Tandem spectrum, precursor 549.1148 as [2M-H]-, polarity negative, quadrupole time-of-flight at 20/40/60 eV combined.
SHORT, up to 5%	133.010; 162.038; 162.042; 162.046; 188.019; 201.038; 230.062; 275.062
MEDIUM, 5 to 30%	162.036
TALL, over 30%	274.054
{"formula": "C14H13NO3S", "fragments": "274.054 C14H12NO3S-", "smiles": "C1(=O)CC(C(=O)O)CN1Cc1csc2ccccc12", "name": "1-[(1-benzothiophen-3-yl)methyl]-5-oxopyrrolidine-3-carboxylic acid"}
